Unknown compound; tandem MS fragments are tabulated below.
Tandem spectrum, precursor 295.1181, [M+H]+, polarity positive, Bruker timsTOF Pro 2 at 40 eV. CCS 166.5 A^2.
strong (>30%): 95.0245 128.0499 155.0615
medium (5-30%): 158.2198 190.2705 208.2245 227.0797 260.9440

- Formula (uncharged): C16H14N4O2
- Assigned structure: O=C(NCc1ccnc(Oc2ccccc2)c1)c1cn[nH]c1
